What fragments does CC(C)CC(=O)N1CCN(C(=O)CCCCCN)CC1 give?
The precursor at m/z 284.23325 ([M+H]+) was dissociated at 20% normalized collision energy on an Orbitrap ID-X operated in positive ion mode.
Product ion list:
{87.09165=21 114.09132=12 171.14942=48 183.14945=15 200.17606=5 267.20704=83 284.23372=100}
